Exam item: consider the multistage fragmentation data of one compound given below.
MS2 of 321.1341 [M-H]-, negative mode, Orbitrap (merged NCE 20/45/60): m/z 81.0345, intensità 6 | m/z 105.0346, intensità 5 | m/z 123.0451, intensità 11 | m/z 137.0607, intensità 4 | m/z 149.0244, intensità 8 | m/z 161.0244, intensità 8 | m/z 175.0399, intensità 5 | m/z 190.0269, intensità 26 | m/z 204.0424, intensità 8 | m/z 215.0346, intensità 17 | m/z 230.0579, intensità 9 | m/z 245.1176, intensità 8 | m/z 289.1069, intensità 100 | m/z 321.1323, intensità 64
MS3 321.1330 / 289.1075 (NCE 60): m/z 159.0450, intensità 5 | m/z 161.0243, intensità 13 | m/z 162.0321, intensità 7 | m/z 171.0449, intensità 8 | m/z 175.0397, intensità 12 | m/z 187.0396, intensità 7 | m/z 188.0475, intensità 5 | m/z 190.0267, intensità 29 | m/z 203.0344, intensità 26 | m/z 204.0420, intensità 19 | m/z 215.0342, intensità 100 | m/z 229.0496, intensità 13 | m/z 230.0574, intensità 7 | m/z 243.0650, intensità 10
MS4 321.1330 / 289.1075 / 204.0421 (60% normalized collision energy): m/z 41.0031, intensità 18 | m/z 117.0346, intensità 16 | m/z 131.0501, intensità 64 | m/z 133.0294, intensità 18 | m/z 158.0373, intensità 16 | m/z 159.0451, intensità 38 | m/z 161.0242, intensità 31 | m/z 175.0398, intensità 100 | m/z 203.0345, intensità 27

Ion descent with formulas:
C17H21O6-, minus CH4O gives C16H17O5-
1. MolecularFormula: C17H22O6
2. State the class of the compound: Phenylpropanoids and polyketides > Macrolides and analogues
3. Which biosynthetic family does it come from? Polyketides; Macrolides; Zearalenones
4. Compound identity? 11-beta-methoxycurvularin
5. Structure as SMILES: COC1CCCC(C)OC(=O)Cc2cc(O)cc(O)c2C(=O)C1
6. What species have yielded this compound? Aspergillus terreus
